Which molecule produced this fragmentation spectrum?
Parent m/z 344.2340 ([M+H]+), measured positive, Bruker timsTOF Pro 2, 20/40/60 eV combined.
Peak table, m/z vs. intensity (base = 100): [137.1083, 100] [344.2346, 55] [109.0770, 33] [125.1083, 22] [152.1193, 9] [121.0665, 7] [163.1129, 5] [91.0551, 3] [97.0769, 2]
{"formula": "C20H29N3O2", "smiles": "CCn1nc(C)c(CNC(=O)C(C)(C)Cc2ccccc2OC)c1C"}
